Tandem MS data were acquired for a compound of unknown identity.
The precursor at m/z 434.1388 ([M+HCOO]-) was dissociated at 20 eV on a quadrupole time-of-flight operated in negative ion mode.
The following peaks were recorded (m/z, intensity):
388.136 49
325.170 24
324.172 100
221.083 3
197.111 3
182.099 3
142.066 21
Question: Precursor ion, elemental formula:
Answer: C20H24N3O6S-
Question: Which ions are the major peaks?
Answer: 388.136 C19H22N3O4S-, 324.172 C19H22N3O2-
Question: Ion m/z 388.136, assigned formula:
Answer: C19H22N3O4S-
Question: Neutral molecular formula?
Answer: C19H23N3O4S
Question: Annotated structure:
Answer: CN(CC(=O)NC(C)(C)C)C(=O)CN1c2cccc3cccc(c23)S1(=O)=O
